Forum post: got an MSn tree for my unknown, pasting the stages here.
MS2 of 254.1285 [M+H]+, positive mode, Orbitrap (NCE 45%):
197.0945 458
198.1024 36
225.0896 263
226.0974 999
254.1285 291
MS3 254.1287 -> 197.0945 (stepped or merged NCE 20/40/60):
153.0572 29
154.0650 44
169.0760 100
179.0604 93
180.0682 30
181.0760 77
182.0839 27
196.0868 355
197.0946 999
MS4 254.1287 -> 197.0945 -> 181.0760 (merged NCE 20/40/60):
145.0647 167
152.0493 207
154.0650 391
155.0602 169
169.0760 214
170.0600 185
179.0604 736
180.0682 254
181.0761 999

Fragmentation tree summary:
C15H16N3O+ -(C3H5O)-> C12H11N3+ -(H2N)-> C12H9N2+
FORMULA: C15H15N3O
NAME: Ethacridine
SMILES: CCOc1ccc2nc3cc(N)ccc3c(N)c2c1
